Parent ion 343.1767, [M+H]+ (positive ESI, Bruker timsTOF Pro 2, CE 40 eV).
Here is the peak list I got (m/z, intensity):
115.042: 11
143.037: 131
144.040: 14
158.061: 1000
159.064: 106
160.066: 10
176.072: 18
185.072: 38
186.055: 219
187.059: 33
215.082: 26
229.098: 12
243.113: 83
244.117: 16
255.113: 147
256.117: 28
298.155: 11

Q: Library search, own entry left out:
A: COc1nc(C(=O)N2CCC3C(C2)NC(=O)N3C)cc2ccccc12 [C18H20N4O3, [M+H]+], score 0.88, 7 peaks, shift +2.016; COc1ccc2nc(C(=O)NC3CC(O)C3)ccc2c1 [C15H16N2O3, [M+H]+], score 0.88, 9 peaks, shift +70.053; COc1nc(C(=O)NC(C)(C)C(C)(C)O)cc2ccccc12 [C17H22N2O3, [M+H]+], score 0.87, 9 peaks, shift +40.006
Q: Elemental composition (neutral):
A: C18H22N4O3
Q: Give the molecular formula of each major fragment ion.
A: 255.113 C15H15N2O2+; 243.113 C14H15N2O2+; 186.055 C11H8NO2+; 185.072 C11H9N2O+; 158.061 C10H8NO+
Q: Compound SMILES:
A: c1cccc2cc(C(=O)N3CCCN(CC(N)=O)CC3)nc(OC)c12
